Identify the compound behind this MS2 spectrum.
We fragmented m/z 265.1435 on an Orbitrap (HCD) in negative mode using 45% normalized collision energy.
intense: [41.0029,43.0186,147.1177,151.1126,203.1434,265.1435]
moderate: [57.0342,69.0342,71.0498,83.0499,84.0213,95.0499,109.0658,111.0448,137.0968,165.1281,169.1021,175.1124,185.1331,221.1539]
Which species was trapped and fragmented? [M-H]-
Empirical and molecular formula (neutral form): C15H22O4
Which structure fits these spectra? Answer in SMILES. C(=O)(O)C(=C)C1CC2(C)C(O)CCC23OC1CC3C
